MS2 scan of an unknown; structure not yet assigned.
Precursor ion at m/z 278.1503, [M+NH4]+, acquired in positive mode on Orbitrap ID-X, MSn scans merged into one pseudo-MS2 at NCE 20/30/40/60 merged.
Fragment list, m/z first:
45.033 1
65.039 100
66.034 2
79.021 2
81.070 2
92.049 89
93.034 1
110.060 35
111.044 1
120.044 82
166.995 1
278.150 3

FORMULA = C14H16N2O3
RDBE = 8
NAME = 3-methyl-N-(2-methyl-1-oxo-2,3-dihydro-1H-isoindol-4-yl)oxetane-3-carboxamide
SMILES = CN1Cc2c(NC(=O)C3(C)COC3)cccc2C1=O
